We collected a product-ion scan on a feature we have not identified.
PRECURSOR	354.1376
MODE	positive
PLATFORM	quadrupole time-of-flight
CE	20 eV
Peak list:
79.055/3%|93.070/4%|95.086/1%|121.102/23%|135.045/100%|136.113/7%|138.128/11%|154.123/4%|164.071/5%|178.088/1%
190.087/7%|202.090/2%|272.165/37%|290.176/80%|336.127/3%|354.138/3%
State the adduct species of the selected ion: [M+H]+
Assigned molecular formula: C17H23NO5S
Enter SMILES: O=C(O)c1cccc(CS(=O)(=O)NCC2CCC3(CCCC3)O2)c1
